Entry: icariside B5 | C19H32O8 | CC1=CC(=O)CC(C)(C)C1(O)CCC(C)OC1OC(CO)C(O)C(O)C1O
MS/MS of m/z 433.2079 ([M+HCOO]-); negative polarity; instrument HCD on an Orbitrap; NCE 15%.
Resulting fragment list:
{44.9980, 6} = CHO2-;{89.0244, 3} = C3H5O3-
{179.0559, 4} = C6H11O6-;{387.2001, 100} = C19H31O8-
{433.2057, 18}
